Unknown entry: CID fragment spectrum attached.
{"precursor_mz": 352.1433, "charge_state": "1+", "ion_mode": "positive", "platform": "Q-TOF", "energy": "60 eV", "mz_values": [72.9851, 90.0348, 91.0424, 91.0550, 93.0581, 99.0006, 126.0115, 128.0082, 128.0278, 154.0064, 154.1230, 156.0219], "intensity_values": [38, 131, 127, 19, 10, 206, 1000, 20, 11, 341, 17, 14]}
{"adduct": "[M+H]+", "formula": "C17H22ClN3O3", "smiles": "C1CN(C(=O)c2cncc(Cl)c2C)CCC1C1CCC(C(N)=O)O1", "name": "(2R,5S)-5-[1-(5-chloro-4-methylpyridine-3-carbonyl)piperidin-4-yl]oxolane-2-carboxamide"}
